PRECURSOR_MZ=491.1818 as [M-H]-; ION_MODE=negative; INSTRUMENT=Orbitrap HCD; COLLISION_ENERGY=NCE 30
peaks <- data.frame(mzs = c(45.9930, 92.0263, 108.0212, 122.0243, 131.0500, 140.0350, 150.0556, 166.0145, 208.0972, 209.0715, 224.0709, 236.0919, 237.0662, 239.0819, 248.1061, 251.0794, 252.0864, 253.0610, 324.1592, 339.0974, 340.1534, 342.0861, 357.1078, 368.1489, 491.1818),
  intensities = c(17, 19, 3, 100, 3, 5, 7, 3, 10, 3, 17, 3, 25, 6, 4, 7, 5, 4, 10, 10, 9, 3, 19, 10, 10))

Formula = C27H28N2O7
Smiles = COCCOC(=O)C1=C(C)NC(C)=C(C(=O)OCC=Cc2ccccc2)C1c1cccc([N+](=O)[O-])c1
Name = cilnidipine
